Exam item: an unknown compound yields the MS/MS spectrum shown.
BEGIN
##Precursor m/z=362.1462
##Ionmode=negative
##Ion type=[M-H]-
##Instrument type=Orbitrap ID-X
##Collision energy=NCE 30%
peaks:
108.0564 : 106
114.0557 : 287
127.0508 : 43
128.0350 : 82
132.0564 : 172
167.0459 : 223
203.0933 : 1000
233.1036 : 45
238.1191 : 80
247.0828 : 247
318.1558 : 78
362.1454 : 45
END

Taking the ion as [M-H]-, the neutral mass is 362.1462 + 1.0073 = 363.1535 Da.
A 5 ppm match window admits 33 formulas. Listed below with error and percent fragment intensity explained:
C12H25F3N3O4P 0.0 ppm, 75%
C10H22N9O4P +0.7 ppm, 100%
C14H23F2N5O2S -1.6 ppm, 100%
C16H21N5O5 -2.2 ppm, 100%
C14H20F3N5O3 +4.5 ppm, 86%
Fragment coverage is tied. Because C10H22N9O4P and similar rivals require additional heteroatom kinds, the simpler C16H21N5O5 is chosen (-2.2 ppm; RDBE 9).
Assign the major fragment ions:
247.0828 C11H11N4O3-, loss of C5H9NO2
203.0933 C10H11N4O-, loss of C6H9NO4
167.0459 C7H7N2O3-, loss of C9H13N3O2
132.0564 C7H6N3-, loss of C9H14N2O5
114.0557 C5H8NO2-, loss of C11H12N4O3
Fragments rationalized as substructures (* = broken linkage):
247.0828 *C(=O)C(Cc1cnc[nH]1)NC(=O)C1CCC(=O)N1
203.0933 *NC(Cc1cnc[nH]1)C(=O)N1CCCC1*
167.0459 *C(=O)C(*)NC(=O)C1CCC(=O)N1
114.0557 *N1CCCC1C(=O)O
Predicted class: Organic Polymers / Polypeptides
Compound: Pglu-his-pro. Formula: C16H21N5O5. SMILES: O=C1CCC(C(=O)NC(Cc2cnc[nH]2)C(=O)N2CCCC2C(=O)O)N1.
